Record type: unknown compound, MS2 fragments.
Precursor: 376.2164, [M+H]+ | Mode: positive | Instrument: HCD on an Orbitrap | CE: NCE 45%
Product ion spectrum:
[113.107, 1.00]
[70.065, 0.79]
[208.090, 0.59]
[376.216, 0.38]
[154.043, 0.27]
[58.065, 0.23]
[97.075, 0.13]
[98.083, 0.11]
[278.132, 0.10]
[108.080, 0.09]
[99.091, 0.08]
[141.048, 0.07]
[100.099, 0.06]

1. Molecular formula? C19H29N5OS
2. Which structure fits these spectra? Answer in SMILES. CN1CCN(CC#CCOC2CCN(c3nc(C4CC4)ns3)CC2)CC1
